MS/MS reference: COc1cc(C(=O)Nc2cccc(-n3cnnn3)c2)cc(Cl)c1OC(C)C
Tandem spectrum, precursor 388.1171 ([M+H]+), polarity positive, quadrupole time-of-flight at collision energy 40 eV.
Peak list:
93.058(3) [C6H7N+],
117.045(3),
129.011(3) [C6H6ClO+],
132.056(6),
134.072(25),
143.998(3),
157.006(15) [C7H6ClO2+],
160.051(6),
185.001(100) [C8H6ClO3+]
Ion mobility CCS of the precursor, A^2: 201.9
